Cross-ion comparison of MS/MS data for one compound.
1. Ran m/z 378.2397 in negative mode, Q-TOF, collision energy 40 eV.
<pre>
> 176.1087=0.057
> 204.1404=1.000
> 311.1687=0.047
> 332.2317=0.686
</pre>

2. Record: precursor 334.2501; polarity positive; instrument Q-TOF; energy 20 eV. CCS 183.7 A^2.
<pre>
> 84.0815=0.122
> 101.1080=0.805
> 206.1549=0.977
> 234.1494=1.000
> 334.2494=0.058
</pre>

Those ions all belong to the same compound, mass 333.2415 from 378.2397 as [M+HCOO]-, 333.2428 from 334.2501 as [M+H]+.
1. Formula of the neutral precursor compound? C19H31N3O2
2. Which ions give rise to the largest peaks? from the [M+HCOO]- precursor, 332.2317 C19H30N3O2-; 204.1404 C13H18NO-; 176.1087 C11H14NO-
3. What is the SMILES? CN1CCN(C(=O)C2(NC(=O)C3CC3C3CCC3)CCCC2)CC1
4. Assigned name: 2-cyclobutyl-N-[1-(4-methylpiperazine-1-carbonyl)cyclopentyl]cyclopropane-1-carboxamide
